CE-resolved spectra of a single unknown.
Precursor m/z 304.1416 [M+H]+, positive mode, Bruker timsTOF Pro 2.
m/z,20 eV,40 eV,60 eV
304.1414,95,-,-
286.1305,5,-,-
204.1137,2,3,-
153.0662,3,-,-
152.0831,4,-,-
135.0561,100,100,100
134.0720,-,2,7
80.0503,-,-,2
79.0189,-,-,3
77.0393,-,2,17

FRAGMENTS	135.0561 C7H7N2O+
FORMULA	C14H17N5O3
SMILES	O=C(NC1COCC1Oc1cn[nH]c1)c1cc2n(n1)CCC2
NAME	N-[(3S,4S)-4-(1H-pyrazol-4-yloxy)oxolan-3-yl]-4H,5H,6H-pyrrolo[1,2-b]pyrazole-2-carboxamide
